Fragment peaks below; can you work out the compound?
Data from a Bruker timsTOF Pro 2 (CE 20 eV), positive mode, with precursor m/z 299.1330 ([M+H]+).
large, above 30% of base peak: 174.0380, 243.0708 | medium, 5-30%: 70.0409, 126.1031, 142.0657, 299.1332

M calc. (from [M+H]+): 299.1330 - 1.0073 = 298.1257 Da
Within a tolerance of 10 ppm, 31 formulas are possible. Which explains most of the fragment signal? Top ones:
C16H18N4S +1.7 ppm, 100%
C14H20FN2O2P +3.6 ppm, 100%
C8H22N6O2S2 +3.9 ppm, 100%
C13H16F2N4O2 +5.3 ppm, 100%
C8H17ClF2N8 +8.2 ppm, 100%
Tied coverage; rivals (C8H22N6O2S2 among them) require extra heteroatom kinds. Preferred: C16H18N4S, +1.7 ppm, RDBE 10.
Product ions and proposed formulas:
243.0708 C12H11N4S+, loss of butene (C4H8)
174.0380 C10H8NS+, loss of C6H11N3
142.0657 C10H8N+, loss of C6H11N3S
126.1031 C6H12N3+, loss of C10H7NS
70.0409 C2H4N3+, loss of C14H15NS
The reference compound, CC(C)(C)n1cnnc1SCc1cnc2ccccc2c1, has the formula C16H18N4S.
